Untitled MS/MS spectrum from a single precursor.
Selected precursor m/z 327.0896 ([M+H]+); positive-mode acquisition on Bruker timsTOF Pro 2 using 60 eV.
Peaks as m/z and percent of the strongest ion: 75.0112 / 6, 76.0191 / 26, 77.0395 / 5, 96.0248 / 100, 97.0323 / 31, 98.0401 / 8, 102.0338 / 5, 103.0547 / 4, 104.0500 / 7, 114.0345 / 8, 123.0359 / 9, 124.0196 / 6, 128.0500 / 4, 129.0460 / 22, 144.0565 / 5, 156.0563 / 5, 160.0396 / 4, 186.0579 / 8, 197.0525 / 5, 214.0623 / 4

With [M+H]+ as the ion type, we get M = 327.0896 - 1.0073 = 326.0823.
81 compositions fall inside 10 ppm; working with C16H11FN4O3 (+2.5 ppm; RDBE 13).
Product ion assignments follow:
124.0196 C6H3FNO+, loss of C10H9N3O2
123.0359 C6H4FN2+, loss of C10H8N2O3
98.0401 C5H5FN+, loss of C11H7N3O3
97.0323 C5H4FN+, loss of C11H8N3O3
96.0248 C5H3FN+, loss of C11H9N3O3
Possible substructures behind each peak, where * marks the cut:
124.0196 *C(=O)c1cncc(F)c1
98.0401 *c1cncc(F)c1
97.0323 *c1cncc(F)c1
96.0248 *c1cncc(F)c1
Conclusion: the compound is c1c(-c2cn[nH]c2NC(=O)c2cncc(F)c2)ccc2c1OCO2, formula C16H11FN4O3.
